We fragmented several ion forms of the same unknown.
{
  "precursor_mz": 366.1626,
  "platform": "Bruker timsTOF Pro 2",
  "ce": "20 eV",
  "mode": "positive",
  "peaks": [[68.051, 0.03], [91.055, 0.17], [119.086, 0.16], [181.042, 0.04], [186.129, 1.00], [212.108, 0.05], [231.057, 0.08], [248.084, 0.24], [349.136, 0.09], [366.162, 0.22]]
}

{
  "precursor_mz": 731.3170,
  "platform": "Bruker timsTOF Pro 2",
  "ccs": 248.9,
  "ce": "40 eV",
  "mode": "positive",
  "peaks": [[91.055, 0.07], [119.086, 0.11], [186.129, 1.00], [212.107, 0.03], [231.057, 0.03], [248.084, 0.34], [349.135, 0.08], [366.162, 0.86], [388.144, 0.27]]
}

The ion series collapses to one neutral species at 365.1553 from 366.1626 as [M+H]+; 365.1549 from 731.3170 as [2M+H]+.
Proposed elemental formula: C21H20FN3O2. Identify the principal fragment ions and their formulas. from the [2M+H]+ precursor, 349.135 C21H18FN2O2+; 248.084 C12H11FN3O2+; 231.057 C12H8FN2O2+; 119.086 C9H11+. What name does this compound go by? N-(3-carbamoyl-4-fluorophenyl)-1-(1-phenylpropan-2-yl)-1H-pyrrole-2-carboxamide. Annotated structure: CC(Cc1ccccc1)n1cccc1C(=O)Nc1ccc(F)c(C(N)=O)c1.
